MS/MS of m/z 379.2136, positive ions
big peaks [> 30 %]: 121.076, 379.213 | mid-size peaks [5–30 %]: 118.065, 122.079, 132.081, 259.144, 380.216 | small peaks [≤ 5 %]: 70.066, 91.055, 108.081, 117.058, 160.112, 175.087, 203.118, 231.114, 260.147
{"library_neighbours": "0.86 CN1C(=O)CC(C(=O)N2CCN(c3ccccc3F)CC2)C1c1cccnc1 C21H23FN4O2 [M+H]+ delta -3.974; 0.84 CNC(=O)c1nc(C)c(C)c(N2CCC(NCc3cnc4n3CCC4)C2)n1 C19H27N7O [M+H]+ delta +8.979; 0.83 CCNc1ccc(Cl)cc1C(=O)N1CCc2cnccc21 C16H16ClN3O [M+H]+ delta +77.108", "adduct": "[M+H]+", "formula": "C22H26N4O2", "fragments": "259.144 C15H19N2O2+; 231.114 C13H15N2O2+; 175.087 C10H11N2O+; 132.081 C9H10N+; 121.076 C7H9N2+; 118.065 C8H8N+; 117.058 C8H7N+; 70.066 C4H8N+", "smiles": "C1(c2cccnc2)C(C(=O)N2CCC(N(C)c3ccccc3)C2)CC(=O)N1C", "instrument": "Bruker timsTOF Pro 2", "collision_energy": "stepped 20/40/60 eV", "ccs": "189.2"}
